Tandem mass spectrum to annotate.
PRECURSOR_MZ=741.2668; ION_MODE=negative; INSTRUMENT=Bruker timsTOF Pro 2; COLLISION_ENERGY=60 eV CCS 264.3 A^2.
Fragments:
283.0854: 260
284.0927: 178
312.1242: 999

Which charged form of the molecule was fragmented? [2M-H]-
Exact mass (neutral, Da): 371.1369
Ion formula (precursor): C40H41N2O12-
Elemental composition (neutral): C20H21NO6
Degree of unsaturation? 11
Please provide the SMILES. CCOc1cc(C(=O)NC2COc3ccccc3C2)ccc1OCC(=O)O
